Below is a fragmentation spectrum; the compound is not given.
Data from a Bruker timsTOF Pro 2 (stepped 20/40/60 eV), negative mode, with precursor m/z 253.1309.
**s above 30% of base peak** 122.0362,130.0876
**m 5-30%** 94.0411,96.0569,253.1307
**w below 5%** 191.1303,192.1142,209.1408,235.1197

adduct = [M-H]-
formula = C11H18N4O3
groups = carboxylic acid; amide
smiles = CCCCC(NC(=O)Cc1nc(C)n[nH]1)C(=O)O
